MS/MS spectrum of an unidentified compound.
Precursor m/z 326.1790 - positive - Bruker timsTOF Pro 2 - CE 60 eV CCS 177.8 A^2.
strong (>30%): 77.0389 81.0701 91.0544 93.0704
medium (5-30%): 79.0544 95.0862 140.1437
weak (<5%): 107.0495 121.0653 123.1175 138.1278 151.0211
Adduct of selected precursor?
[M+H]+
For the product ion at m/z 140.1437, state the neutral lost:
C8H10O3S
Formula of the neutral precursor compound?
C17H27NO3S
Groups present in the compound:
amide; pyrrolidine
Structure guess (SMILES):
O=C(C1CC12CCS(=O)(=O)CC2)N1CCCC1C1CCCC1
What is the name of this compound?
1-(2-cyclopentylpyrrolidine-1-carbonyl)-6lambda6-thiaspiro[2.5]octane-6,6-dione
